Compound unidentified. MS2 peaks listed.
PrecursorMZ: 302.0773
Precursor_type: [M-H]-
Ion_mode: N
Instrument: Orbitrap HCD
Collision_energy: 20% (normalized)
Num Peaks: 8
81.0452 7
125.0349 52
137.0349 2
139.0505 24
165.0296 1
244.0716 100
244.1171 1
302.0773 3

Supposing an [M-H]- ion, M works out to 302.0773 + 1.0073 = 303.0846 Da.
There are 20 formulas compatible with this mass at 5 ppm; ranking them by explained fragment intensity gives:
C9H14ClN7O3 -0.3 ppm, 99%
C12H15F2N3O2S -2.4 ppm, 99%
C14H13N3O5 -3.1 ppm, 99%
C9H13F4N3O4 +1.2 ppm, 97%
C15H14FN3OS +1.4 ppm, 57%
Candidate C14H13N3O5 preferred (-3.1 ppm, RDBE 10); candidates such as C9H14ClN7O3 achieve the same coverage only with more heteroatom kinds.
Peak-by-peak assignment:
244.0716 C12H10N3O3-, loss of C2H2O2
139.0505 C6H7N2O2-, loss of C8H5NO3
125.0349 C5H5N2O2-, loss of C9H7NO3
81.0452 C4H5N2-, loss of C10H7NO5
Q: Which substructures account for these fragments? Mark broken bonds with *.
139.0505 *COC(=O)c1cc(C)[nH]n1
125.0349 *OC(=O)c1cc(C)[nH]n1
81.0452 *c1cc(C)[nH]n1
The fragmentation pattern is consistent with Cc1cc(C(=O)OCC(=O)Nc2ccc3c(c2)OCO3)n[nH]1, formula C14H13N3O5.
